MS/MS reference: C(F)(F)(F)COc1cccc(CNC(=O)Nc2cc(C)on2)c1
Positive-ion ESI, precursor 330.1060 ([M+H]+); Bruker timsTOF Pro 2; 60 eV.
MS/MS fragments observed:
189.053 999
91.055 785
78.047 718
107.050 458
106.042 192
77.039 186
99.056 55
83.011 51
141.052 41
109.045 39
90.047 37
89.039 29
97.045 28
105.034 28
101.039 25
169.048 23
